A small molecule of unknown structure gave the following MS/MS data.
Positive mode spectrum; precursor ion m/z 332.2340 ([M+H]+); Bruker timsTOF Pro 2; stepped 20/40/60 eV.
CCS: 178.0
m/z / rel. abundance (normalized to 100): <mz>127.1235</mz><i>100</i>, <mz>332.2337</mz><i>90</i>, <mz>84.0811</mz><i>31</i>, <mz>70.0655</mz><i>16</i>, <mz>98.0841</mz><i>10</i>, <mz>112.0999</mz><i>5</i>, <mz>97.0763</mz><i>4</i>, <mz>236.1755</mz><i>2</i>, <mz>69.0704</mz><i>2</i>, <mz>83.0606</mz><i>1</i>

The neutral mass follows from [M+H]+ as 332.2340 - 1.0073 = 331.2267 Da.
Taking C19H29N3O2 from the 14 candidates at 10 ppm (+2.3 ppm error, RDBE 7).
Identify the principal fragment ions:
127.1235 C7H15N2+, loss of C12H15NO2
112.0999 C6H12N2+, loss of C13H18NO2
98.0841 C5H10N2+, loss of C14H20NO2
97.0763 C5H9N2+, loss of C14H21NO2
84.0811 C5H10N+, loss of C14H20N2O2
70.0655 C4H8N+, loss of C15H22N2O2
Annotation: CN1CCN(CCOc2ccccc2NC(=O)C2CCCC2)CC1, C19H29N3O2
